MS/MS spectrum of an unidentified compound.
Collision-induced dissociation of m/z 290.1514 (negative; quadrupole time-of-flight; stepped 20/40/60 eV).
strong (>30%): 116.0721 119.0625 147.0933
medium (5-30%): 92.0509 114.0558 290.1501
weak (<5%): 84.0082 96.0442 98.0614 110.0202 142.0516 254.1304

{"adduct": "[M-H]-", "formula": "C15H21N3O3", "smiles": "n1cc(C2CCC2)ccc1NC(=O)N1CC(O)CC1CO"}
